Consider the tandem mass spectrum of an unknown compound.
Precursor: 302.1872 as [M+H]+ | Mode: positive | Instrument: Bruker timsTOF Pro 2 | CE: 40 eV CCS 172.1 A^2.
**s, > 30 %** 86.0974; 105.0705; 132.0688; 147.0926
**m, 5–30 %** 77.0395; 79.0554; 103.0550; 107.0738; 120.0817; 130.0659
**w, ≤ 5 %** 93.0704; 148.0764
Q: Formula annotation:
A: C17H23N3O2
Q: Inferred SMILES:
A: CC(=O)NC(CC(C)C)c1nc(Cc2ccccc2C)no1
